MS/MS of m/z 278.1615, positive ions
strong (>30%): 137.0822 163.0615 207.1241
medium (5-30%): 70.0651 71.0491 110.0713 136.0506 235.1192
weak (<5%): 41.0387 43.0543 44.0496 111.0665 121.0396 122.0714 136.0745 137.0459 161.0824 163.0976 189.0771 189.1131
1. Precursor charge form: [M+H]+
2. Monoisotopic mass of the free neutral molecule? 277.1539
3. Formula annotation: C13H19N5O2
4. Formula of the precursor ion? C13H20N5O2+
5. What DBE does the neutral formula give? 7
6. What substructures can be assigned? amide; secondary amine; piperazine; pyrimidine
7. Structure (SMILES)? O=C(Nc1cnc(N2CCNCC2)nc1)C1CCCO1
8. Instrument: Orbitrap ID-X
9. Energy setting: NCE 60
